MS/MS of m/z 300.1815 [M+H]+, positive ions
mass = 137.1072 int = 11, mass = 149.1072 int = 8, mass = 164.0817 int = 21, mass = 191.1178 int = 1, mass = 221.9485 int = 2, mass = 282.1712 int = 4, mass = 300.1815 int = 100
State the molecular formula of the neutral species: C16H21N5O. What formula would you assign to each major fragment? 164.0817 C8H10N3O+; 149.1072 C9H13N2+; 137.1072 C8H13N2+. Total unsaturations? 9. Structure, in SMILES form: Cc1nc2n(n1)CC(C(=O)Nc1ccccc1N(C)C)CC2. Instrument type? Orbitrap ID-X. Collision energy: 20% (normalized).
